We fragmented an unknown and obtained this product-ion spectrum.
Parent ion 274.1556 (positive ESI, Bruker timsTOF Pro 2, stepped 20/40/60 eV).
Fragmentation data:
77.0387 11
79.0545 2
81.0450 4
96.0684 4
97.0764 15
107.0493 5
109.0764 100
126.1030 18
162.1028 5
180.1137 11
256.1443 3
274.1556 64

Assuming [M+H]+, subtracting the adduct gives 274.1556 - 1.0073 = 273.1483 Da for the neutral.
Candidates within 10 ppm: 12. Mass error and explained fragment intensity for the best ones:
C8H19N9S -0.3 ppm, 96%
C12H20FN3O3 -2.0 ppm, 97%
C15H19N3O2 +2.2 ppm, 100%
C8H16FN9O +7.8 ppm, 100%
Equal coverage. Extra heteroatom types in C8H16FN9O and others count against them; C15H19N3O2 stands (+2.2 ppm, RDBE 8).
Which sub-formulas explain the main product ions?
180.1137 C9H14N3O+, loss of C6H6O
126.1030 C6H12N3+, loss of C9H8O2
109.0764 C6H9N2+, loss of C9H11NO2
97.0764 C5H9N2+, loss of C10H11NO2
77.0387 C6H5+, loss of C9H15N3O2; phenyl
The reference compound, Cn1ccnc1CCNC(=O)CCOc1ccccc1, has the formula C15H19N3O2.
